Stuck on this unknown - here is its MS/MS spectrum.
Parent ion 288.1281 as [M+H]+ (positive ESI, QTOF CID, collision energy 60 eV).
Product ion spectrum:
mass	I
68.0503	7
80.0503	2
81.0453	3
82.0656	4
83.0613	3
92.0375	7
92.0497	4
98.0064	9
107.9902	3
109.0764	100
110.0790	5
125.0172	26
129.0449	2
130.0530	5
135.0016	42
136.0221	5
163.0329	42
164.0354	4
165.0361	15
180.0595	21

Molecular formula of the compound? C14H17N5S
Inferred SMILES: c1(CC)nc(NCc2[nH]nc(C)c2C)c2ccsc2n1
